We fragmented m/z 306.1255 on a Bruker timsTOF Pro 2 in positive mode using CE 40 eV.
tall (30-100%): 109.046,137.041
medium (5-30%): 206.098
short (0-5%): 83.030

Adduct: [M+H]+
Neutral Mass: 305.1176
Precursor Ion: C15H17FN3O3+
Fragments: 206.098 C12H13FNO+; 137.041 C8H6FO+; 109.046 C7H6F+
Diagnostic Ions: 109.046 = fluorobenzyl
Formula: C15H16FN3O3
Rdbe: 9
Groups: amide, benzene ring, pyrazole, aryl fluoride
Smiles: c1n[nH]cc1OC1COCC1NC(=O)c1ccc(F)c(C)c1
Name: 4-fluoro-3-methyl-N-[(3S,4S)-4-(1H-pyrazol-4-yloxy)oxolan-3-yl]benzamide
